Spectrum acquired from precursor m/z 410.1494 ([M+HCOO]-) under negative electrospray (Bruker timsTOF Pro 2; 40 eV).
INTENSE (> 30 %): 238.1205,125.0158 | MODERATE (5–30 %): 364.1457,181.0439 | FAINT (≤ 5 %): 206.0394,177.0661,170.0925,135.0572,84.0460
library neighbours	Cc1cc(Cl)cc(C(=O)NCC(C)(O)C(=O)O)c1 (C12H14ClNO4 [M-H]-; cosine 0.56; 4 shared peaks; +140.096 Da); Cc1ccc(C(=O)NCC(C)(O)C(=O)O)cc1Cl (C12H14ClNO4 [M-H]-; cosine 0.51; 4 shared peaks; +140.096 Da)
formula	C18H24ClN3O3
fragments	364.1457 C18H23ClN3O3-, 238.1205 C11H16N3O3-, 181.0439 C10H10ClO-, 125.0158 C7H6Cl-
smiles	CN1CCN(CC(=O)NC2(Cc3ccc(Cl)cc3)CCOC2)CC1=O
